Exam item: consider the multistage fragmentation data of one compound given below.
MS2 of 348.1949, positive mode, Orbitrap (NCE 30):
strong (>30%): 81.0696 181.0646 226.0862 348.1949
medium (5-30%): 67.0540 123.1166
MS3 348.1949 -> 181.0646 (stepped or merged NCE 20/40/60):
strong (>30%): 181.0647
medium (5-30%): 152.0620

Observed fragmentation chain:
C23H26NO2+ -(C10H17NO)-> C13H9O+
ADDUCT: [M+H]+
FORMULA: C23H25NO2
SMILES: c1ccc2c(c1)Oc1ccccc1C2C(=O)NC(C)C1CC2CCC1C2
